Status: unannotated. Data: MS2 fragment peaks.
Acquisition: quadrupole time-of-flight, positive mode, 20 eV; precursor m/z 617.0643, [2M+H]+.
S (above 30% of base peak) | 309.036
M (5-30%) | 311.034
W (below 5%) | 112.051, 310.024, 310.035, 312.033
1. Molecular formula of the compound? C10H8ClF3N4O2
2. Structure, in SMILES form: Cn1nc(Cn2cc(C(F)(F)F)cc(Cl)c2=O)[nH]c1=O
